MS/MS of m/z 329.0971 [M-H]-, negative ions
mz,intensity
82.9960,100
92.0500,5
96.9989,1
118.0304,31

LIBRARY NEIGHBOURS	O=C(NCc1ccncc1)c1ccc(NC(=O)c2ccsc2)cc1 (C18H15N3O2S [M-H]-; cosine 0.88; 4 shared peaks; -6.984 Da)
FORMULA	C17H18N2O3S
PRECURSOR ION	C17H17N2O3S-
SMILES	O=C(Nc1ccc(C(=O)NC2CCOCC2)cc1)c1ccsc1
INSTRUMENT	Bruker timsTOF Pro 2
COLLISION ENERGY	60 eV
CCS	189.4
